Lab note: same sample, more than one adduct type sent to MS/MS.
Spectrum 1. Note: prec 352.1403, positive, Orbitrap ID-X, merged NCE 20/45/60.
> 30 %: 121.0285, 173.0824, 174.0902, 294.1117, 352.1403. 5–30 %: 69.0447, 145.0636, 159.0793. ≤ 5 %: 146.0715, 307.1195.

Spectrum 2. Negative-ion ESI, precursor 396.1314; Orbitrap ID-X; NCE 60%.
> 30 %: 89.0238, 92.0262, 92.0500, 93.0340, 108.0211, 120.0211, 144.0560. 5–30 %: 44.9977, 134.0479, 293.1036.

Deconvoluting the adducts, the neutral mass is 351.1330 from 352.1403 as [M+H]+; 351.1332 from 396.1314 as [M+HCOO]-.
Formula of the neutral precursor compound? C18H17N5O3
Fragment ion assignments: from the [M+H]+ precursor, 173.0824 C9H9N4+, 146.0715 C8H8N3+, 145.0636 C8H7N3+, 121.0285 C7H5O2+, 69.0447 C3H5N2+
Molecular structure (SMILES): NC(=O)COc1ccc(C(=O)NCc2ccnc(-n3ccnc3)c2)cc1
